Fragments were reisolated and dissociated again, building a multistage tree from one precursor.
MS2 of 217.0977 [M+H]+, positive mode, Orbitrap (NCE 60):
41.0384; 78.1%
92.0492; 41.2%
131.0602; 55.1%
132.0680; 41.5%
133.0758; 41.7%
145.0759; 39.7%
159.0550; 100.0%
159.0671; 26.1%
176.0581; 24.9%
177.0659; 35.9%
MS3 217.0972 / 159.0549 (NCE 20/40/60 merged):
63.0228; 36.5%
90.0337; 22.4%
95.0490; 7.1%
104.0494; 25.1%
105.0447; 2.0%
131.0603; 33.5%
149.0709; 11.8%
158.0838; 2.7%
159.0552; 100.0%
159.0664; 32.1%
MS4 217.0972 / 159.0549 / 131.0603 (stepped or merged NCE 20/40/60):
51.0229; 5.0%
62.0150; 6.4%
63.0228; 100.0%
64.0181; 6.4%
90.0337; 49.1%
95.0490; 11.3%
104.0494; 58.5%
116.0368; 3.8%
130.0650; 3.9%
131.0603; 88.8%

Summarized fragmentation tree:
C12H13N2O2+, minus C3H6O gives C9H7N2O+, minus CO gives C8H7N2+
Q: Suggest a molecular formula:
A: C12H12N2O2
Q: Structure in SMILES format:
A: c12ccc(C(=O)O)cc1nc(C)n2C1CC1
